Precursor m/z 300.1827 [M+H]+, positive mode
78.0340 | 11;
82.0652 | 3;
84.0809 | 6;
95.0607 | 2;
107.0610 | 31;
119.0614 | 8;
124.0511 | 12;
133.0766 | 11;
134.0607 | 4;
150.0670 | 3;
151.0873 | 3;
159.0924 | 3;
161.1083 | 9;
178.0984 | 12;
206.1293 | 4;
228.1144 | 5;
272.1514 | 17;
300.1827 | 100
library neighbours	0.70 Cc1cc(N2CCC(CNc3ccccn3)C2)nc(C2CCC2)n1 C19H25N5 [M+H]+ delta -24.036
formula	C16H21N5O
neutral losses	C2H4 (ethylene) to 272.1514
smiles	n1cnc(N2CCC(CNc3ccccn3)C2)cc1OCC
instrument	Bruker timsTOF Pro 2
collision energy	20/40/60 eV combined
ccs	168.2
